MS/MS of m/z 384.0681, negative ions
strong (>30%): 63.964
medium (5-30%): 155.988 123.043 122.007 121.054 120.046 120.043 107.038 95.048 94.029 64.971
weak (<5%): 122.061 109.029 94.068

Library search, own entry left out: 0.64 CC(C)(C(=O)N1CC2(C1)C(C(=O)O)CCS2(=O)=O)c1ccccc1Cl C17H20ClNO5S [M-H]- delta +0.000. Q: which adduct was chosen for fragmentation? [M-H]-. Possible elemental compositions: C17H20ClNO5S (+0.8 ppm), C14H17FN5O3PS (-5.2 ppm), C15H23Cl2FNO3P (-5.9 ppm), C18H18F3NOS2 (-7.3 ppm), C23H13ClFN3 (-7.3 ppm); 165 CHNOPSFCl formulas within 10 ppm. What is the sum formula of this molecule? C17H20ClNO5S. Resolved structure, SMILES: CC(C)(C(=O)N1CC2(C1)C(C(=O)O)CCS2(=O)=O)c1cccc(Cl)c1. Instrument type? Bruker timsTOF Pro 2. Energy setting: 60 eV. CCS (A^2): 186.2.
